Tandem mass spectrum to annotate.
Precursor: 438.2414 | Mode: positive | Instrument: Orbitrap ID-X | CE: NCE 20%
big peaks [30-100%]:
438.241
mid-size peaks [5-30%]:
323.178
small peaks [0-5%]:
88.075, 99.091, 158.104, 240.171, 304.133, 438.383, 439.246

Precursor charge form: [M+H]+
Proposed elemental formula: C22H35N3O4S
Structure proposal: C1(N2CCCN(S(=O)(=O)c3c(C)c(C)cc(C)c3C)CC2)CCN(CCOC)C1=O
What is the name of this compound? 1-(2-METHOXYETHYL)-3-[4-(2,3,5,6-TETRAMETHYLBENZENESULFONYL)-1,4-DIAZEPAN-1-YL]PYRROLIDIN-2-ONE
